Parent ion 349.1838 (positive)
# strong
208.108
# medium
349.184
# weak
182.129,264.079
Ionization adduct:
[M+H]+
Deduce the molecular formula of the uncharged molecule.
C15H23F3N4O2
Predicted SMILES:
Cc1noc(CC2CCCN(C(=O)NC(C(C)C)C(F)(F)F)C2)n1
Which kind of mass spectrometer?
Orbitrap ID-X
Energy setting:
NCE 20%
